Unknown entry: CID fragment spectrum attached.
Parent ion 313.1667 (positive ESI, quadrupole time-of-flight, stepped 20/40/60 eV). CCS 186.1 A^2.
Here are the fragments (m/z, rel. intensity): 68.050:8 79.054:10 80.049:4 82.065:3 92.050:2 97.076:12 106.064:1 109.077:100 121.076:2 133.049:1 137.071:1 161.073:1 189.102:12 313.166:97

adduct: [M+H]+
formula: C17H20N4O2
groups: amide, lactam, benzene ring, pyrazole
name: 2-(3,5-dimethyl-1H-pyrazol-1-yl)-N-[4-(2-oxopyrrolidin-1-yl)phenyl]acetamide
smiles: C1(=O)CCCN1c1ccc(NC(=O)Cn2nc(C)cc2C)cc1
